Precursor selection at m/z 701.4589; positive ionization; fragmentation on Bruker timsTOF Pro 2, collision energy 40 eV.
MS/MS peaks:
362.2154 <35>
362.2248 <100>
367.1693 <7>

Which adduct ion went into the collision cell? [2M+Na]+. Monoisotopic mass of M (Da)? 339.2344. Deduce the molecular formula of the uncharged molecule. C18H33N3OS.
